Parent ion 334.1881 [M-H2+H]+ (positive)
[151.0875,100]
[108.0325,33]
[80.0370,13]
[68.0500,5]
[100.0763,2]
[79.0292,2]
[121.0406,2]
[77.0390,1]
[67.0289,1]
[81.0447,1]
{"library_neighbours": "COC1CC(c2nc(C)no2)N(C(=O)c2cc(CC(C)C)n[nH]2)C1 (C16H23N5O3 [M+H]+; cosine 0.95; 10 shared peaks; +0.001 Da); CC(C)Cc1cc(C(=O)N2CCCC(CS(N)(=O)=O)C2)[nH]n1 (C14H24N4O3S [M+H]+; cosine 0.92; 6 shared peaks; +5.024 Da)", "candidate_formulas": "C16H25N5O3 (+2.2 ppm), C15H30ClN3O3 (-3.3 ppm), C11H26ClN9O (+4.7 ppm); 18 CHNOPSFCl formulas within 10 ppm", "formula": "C16H25N5O3", "precursor_ion": "C16H24N5O3+", "fragments": "151.0875 C8H11N2O+, 80.0370 C4H4N2+, 68.0500 C4H6N+", "rdbe": "7", "groups": "lactam, alcohol, urea, pyrrolidine, imidazole", "smiles": "Cn1ccnc1CN1CCCC(NC(=O)N2CCCC2CO)C1=O", "instrument": "Bruker timsTOF Pro 2", "collision_energy": "60 eV", "ccs": "181.5"}
